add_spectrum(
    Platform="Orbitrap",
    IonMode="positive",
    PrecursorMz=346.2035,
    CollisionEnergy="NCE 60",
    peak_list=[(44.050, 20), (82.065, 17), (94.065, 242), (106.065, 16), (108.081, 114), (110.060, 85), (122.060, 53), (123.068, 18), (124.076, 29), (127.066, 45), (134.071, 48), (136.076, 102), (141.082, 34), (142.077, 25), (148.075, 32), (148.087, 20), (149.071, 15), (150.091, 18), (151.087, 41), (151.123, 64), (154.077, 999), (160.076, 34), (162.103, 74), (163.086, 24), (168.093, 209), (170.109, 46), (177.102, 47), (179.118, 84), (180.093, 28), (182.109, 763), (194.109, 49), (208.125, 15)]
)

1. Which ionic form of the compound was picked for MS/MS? [M+H]+
2. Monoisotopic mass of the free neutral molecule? 345.1965
3. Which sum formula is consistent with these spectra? C18H24FN5O
4. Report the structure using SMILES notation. CCc1ncnc(N2CCCN(Cc3ccn(C)c(=O)c3)CC2)c1F
5. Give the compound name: 4-{[4-(6-ethyl-5-fluoropyrimidin-4-yl)-1,4-diazepan-1-yl]methyl}-1-methyl-1,2-dihydropyridin-2-one
